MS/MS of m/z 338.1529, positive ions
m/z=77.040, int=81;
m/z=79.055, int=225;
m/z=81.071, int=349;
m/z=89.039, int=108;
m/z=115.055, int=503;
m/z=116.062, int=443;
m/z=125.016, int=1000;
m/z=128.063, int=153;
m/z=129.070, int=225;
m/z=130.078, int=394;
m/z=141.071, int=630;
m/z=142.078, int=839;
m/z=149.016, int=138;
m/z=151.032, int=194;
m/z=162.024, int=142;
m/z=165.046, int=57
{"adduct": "[M+H]+", "candidate_formulas": "C18H24ClNO3 (+3.4 ppm), C13H22ClF2N5O (-7.3 ppm), C8H19F4N7O3 (-8.7 ppm), C18H21F2NO3 (-9.9 ppm); 48 CHNOPSFCl formulas within 10 ppm", "formula": "C18H24ClNO3", "groups": "amide, alcohol, benzene ring, pyrrolidine, aryl chloride", "smiles": "O=C(N1CC(CO)C(c2ccc(Cl)cc2)C1)C1(O)CCCCC1", "name": "1-[(3R,4S)-3-(4-chlorophenyl)-4-(hydroxymethyl)pyrrolidine-1-carbonyl]cyclohexan-1-ol", "instrument": "Bruker timsTOF Pro 2", "collision_energy": "60 eV", "ccs": "184.5"}
